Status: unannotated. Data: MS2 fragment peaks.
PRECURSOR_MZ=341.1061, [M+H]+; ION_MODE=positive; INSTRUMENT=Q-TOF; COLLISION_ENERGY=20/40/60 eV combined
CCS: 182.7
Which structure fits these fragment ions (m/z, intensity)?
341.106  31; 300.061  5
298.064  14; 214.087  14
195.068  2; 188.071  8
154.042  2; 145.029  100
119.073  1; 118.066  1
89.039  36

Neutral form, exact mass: 340.0979. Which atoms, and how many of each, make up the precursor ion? C19H18ClN2O2+. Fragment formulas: 298.064 C17H13ClNO2+; 214.087 C13H12NO2+; 188.071 C11H10NO2+; 145.029 C9H5O2+; 89.039 C7H5+. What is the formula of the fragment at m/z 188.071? C11H10NO2+. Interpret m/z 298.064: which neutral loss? C2H5N. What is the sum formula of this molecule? C19H17ClN2O2. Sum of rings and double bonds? 12. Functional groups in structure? amide; aniline nitrogen; benzene ring; piperazine; furan; aryl chloride. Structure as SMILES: O=C(c1cc2ccccc2o1)N1CCN(c2ccccc2Cl)CC1. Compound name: 1-(1-benzofuran-2-carbonyl)-4-(2-chlorophenyl)piperazine.
